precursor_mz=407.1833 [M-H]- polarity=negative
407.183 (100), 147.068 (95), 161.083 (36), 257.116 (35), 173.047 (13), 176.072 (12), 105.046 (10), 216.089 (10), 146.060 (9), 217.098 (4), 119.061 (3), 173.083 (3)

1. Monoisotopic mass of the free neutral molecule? 408.1910
2. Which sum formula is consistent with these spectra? C21H24N6O3
3. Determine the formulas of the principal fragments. 257.116 C12H13N6O-, 217.098 C12H13N2O2-, 216.089 C10H10N5O-, 176.072 C10H10NO2-, 173.047 C8H5N4O-, 147.068 C7H7N4-, 146.060 C9H8NO-
4. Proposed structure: C1CN(C(=O)c2nc3nc(C)cc(C)n3n2)CCN1C(=O)c1ccc(C)c(OC)c1
5. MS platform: Bruker timsTOF Pro 2
6. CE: 40 eV
7. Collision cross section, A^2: 276.7
